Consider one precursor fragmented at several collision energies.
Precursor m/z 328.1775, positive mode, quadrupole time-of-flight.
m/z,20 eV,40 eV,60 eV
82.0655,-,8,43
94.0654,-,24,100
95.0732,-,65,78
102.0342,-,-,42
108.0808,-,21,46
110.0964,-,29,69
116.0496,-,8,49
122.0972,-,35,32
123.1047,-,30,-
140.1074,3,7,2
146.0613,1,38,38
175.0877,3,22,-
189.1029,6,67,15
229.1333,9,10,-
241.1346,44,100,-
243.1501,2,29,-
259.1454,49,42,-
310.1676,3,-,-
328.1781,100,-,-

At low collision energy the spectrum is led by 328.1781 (C17H22N5O2+); at high energy, 94.0654 (C6H8N+) takes over.
adduct	[M+H]+
fragments	259.1454 C15H19N2O2+, 243.1501 C15H19N2O+, 241.1346 C15H17N2O+, 229.1333 C14H17N2O+, 189.1029 C11H13N2O+, 175.0877 C10H11N2O+, 146.0613 C9H8NO+, 123.1047 C8H13N+
formula	C17H21N5O2
smiles	N#Cc1cccc(OCCN2CCCC(O)(Cn3ccnn3)C2)c1
